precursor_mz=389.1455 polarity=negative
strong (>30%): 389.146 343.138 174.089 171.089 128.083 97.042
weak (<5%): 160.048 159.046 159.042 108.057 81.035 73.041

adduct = [M+HCOO]-
candidate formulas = C17H28O3S2 (-2.0 ppm), C15H19F3N4O2 (+3.7 ppm), C11H26FN4O3PS (+7.5 ppm); 61 CHNOPSFCl formulas within 10 ppm
formula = C15H19F3N4O2
neutral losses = CH2O2 (formic acid from the adduct) to 343.138
groups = urea; benzene ring; trifluoromethyl
smiles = c1cc(C(F)(F)F)ccc1CCNC(=O)N1CC(NC(=O)NC)C1
instrument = Bruker timsTOF Pro 2
collision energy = 20/40/60 eV combined
ccs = 189.6
